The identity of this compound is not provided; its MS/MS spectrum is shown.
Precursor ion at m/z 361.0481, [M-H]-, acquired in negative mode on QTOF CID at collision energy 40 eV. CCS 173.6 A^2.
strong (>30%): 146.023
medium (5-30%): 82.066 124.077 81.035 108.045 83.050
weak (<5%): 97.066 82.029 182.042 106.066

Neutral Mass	362.0548
Precursor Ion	C14H12F3N2O4S-
Fragments	146.023 C6H3F3N-, 82.029 C4H4NO-, 81.035 C5H5O-
Formula	C14H13F3N2O4S
Rdbe	8
Groups	amide; benzene ring; aryl fluoride
Smiles	Cc1cc(CS(=O)(=O)C(C)C(=O)Nc2ccc(F)c(F)c2F)no1
